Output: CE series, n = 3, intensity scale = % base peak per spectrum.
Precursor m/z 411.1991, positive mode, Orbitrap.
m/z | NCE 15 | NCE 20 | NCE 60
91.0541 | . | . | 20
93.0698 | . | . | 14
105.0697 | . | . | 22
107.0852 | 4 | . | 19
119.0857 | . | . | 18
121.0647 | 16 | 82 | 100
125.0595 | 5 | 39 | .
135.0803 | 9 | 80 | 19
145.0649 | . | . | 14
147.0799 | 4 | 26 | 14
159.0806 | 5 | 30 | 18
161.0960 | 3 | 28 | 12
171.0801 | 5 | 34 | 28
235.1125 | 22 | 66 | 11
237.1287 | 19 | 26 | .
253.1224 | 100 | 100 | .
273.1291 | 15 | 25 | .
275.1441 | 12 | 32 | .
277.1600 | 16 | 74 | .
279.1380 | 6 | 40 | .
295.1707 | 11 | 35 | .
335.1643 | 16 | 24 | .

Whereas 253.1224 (C17H17O2+) is the most intense fragment under gentle conditions, 121.0647 (C8H9O+) prevails under harsh ones.
Question: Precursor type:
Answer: [M+H]+
Question: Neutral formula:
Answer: C22H28F2O5
Question: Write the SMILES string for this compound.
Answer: CC1CC2C3CC(F)C4=CC(=O)C=CC4(C)C3(F)C(O)CC2(C)C1(O)C(=O)CO
